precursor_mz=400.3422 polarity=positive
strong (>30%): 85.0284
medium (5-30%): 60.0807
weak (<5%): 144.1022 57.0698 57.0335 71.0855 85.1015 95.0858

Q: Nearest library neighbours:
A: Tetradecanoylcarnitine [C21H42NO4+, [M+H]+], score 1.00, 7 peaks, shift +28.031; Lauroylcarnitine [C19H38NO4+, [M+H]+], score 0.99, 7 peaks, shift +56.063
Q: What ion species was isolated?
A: [M]+
Q: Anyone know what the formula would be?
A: C23H46NO4+
Q: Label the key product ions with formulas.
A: 85.0284 C4H5O2+; 60.0807 C3H10N+
Q: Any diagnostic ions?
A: 85.0284 = acylcarnitine marker, 60.0807 = protonated trimethylamine, 57.0698 = butyl cation
Q: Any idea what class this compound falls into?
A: Fatty Acyls / Fatty acid esters
Q: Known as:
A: Palmitoylcarnitine
Q: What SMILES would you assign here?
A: CCCCCCCCCCCCCCCC(=O)OC(CC(=O)O)C[N+](C)(C)C
Q: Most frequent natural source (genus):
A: Homo
Q: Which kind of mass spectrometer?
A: Orbitrap ID-X
Q: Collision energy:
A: NCE 45
